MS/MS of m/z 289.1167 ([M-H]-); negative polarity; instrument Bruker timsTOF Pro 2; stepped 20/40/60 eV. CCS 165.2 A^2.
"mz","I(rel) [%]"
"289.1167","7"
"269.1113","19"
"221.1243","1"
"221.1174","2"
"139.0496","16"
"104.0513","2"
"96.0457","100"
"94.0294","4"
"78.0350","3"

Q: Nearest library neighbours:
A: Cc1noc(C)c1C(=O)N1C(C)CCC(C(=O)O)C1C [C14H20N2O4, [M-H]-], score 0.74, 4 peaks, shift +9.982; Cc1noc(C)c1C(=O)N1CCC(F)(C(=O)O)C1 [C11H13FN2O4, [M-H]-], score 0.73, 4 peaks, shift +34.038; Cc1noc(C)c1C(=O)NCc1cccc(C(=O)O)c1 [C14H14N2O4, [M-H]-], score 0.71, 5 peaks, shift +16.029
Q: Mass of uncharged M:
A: 290.1242
Q: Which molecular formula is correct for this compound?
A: C13H17F3N2O2
Q: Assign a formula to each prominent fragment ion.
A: 269.1113 C13H15F2N2O2-; 139.0496 C4H6F3N2-; 96.0457 C5H6NO-; 94.0294 C5H4NO-
Q: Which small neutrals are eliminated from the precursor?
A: FH (hydrogen fluoride) to 269.1113
Q: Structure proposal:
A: C1(NC(=O)NCc2ccco2)CCCC(C(F)(F)F)C1
Q: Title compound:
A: 3-[(furan-2-yl)methyl]-1-[3-(trifluoromethyl)cyclohexyl]urea
